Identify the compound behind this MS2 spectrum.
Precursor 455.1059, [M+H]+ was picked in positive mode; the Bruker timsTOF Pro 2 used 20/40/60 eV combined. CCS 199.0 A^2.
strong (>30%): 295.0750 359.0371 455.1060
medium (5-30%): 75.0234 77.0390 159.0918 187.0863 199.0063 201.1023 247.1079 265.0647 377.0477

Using [M+H]+, the arithmetic 455.1059 - 1.0073 gives 454.0986 Da for M.
Accurate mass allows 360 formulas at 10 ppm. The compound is C18H22N4O6S2 (+1.2 ppm, 10 rings plus double bonds).
Diagnostic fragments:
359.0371 C13H15N2O6S2+, loss of C5H8N2
295.0750 C13H15N2O4S+, loss of C5H8N2O2S
265.0647 C12H13N2O3S+, loss of C6H10N2O3S
199.0063 C8H7O4S+, loss of C10H16N4O2S
77.0390 C6H5+, loss of C12H18N4O6S2; phenyl
The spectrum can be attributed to 1-{5-[(3,5-dimethyl-1H-pyrazol-1-yl)sulfonyl]-2,4-dimethoxybenzenesulfonyl}-3,5-dimethyl-1H-pyrazole, C18H22N4O6S2, COc1cc(OC)c(S(=O)(=O)n2nc(C)cc2C)cc1S(=O)(=O)n1nc(C)cc1C.
